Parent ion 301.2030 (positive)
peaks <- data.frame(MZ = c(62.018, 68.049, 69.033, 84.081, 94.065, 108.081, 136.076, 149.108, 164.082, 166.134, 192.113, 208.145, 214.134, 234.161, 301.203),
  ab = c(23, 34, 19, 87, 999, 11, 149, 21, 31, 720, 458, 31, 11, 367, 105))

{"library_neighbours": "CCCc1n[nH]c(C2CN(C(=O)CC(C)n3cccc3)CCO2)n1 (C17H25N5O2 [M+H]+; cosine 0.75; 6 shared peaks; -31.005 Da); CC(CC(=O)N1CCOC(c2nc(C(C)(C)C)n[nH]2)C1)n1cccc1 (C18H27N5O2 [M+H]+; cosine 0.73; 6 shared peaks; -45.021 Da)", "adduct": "[M+H]+", "candidate_formulas": "C9H26ClFN8 (+1.4 ppm), C17H24N4O (+2.4 ppm), C15H29N2O2P (-3.1 ppm), C16H29ClN2O (-3.7 ppm); 6 CHNOPSFCl formulas within 5 ppm", "formula": "C17H24N4O", "fragments": "192.113 C10H14N3O+; 166.134 C9H16N3+; 94.065 C6H8N+", "diagnostic_ions": "84.081 = tetrahydropyridinium (piperidine type)", "smiles": "C1(c2ccnn2C)CCN(C(=O)CC(C)n2cccc2)CC1", "instrument": "Orbitrap ID-X", "collision_energy": "30% (normalized)"}
